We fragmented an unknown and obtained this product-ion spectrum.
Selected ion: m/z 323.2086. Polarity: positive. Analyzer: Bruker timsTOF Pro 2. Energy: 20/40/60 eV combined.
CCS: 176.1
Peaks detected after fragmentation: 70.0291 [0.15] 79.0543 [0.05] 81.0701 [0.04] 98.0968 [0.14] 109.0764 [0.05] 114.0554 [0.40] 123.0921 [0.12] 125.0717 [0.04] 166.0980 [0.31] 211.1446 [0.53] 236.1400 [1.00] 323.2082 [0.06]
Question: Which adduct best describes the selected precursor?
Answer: [M+H]+
Question: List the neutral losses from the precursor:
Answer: C4H9NO (morpholine) to 236.1400
Question: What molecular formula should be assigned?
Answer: C16H26N4O3
Question: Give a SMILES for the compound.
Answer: CC(C)c1nc(C2CCCCCN2C(=O)N2CCOCC2)no1
